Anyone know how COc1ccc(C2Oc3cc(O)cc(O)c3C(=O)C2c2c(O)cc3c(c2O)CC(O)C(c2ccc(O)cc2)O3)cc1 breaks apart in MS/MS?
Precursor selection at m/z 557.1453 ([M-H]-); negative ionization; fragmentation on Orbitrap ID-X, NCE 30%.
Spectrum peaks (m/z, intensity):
**abundant (over 30%)** 125.0243 [C6H5O3-], 431.1111 [C25H19O7-]
**less abundant (5 to 30%)** 297.0751 [C17H13O5-]
**low abundance (up to 5%)** 295.0595 [C17H11O5-], 387.1211 [C24H19O5-], 57.0344 [C3H5O-]
